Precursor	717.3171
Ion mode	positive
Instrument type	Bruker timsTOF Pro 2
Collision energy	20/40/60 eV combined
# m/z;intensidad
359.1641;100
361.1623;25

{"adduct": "[2M+H]+", "formula": "C19H23ClN4O", "fragments": "359.1641 C19H24ClN4O+", "smiles": "CC1(c2ccc(Cl)cc2)CCN(C(=O)C2CCc3nncn3C2)CC1", "name": "4-(4-chlorophenyl)-4-methyl-1-{5H,6H,7H,8H-[1,2,4]triazolo[4,3-a]pyridine-6-carbonyl}piperidine"}
